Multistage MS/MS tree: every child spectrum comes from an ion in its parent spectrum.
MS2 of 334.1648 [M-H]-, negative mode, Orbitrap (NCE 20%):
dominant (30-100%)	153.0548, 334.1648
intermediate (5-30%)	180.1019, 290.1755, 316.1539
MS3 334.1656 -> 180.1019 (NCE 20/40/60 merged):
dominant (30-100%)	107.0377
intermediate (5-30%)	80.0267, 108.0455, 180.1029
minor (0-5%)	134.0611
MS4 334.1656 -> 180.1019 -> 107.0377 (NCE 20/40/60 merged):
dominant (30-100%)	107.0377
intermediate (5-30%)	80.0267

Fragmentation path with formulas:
C18H24NO5- -(C8H10O3)-> C10H14NO2- -(C4H9O)-> C6H5NO-
Q: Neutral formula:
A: C18H25NO5
Q: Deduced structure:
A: CCOCCOc1cccc(NC(=O)C2CCCCC2C(=O)O)c1
Q: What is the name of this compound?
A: 2-{[3-(2-ethoxyethoxy)anilino]carbonyl}cyclohexanecarboxylic acid
